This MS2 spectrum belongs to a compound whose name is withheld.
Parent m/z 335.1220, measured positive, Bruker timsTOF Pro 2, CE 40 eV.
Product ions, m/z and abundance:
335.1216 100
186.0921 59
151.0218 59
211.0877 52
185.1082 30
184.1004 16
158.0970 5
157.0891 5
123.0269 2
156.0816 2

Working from [M+H]+: M = 335.1220 - 1.0073 = 334.1147 Da.
Accurate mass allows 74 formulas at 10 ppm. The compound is C20H18N2OS (+2.2 ppm, 13 rings plus double bonds).
Key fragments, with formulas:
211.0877 C13H11N2O+, loss of C7H8S
185.1082 C12H13N2+, loss of C8H6OS
184.1004 C12H12N2+, loss of C8H7OS
151.0218 C8H7OS+, loss of C12H12N2
Compound: Cc1cc(NC(=O)c2cc3c(s2)CCC3)ccc1-c1ccncc1; Formula: C20H18N2OS
Closely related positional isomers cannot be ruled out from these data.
